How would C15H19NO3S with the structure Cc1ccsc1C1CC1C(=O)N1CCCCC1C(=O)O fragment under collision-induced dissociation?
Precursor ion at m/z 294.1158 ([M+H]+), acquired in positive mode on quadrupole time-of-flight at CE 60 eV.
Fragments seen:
major (above 30% of base peak): 77.0384 [C6H5+] 84.0807 [C5H10N+] 91.0542 97.0106 [C5H5S+] 103.0542 104.0615 122.0185 [C7H6S+] 131.0495 [C9H7O+] 150.0139 [C8H6OS+] | moderate (5-30%): 93.0698 111.0264 [C6H7S+] 121.0112 [C7H5S+] 132.0565 [C9H8O+] 135.0270 [C8H7S+] 137.0428 [C8H9S+] 147.0265 [C9H7S+]
CCS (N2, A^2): 163.7
